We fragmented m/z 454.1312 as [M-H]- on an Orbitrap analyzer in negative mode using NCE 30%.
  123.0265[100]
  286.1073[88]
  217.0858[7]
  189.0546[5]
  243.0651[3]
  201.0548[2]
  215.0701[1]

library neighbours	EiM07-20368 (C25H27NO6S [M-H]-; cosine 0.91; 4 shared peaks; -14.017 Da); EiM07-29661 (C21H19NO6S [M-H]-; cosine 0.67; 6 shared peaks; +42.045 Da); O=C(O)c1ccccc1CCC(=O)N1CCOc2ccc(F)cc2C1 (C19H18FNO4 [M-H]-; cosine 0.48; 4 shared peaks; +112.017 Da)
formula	C24H25NO6S
precursor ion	C24H24NO6S-
fragments	286.1073 C16H16NO4-; 217.0858 C13H13O3-; 123.0265 C7H7S-
groups	carboxylic acid; amide; phenol; thioether; benzene ring
smiles	C(SCC(NC(=O)CCc1c(C)c2ccc(O)c(C)c2oc1=O)C(=O)O)c1ccccc1
name	EiM07-29140
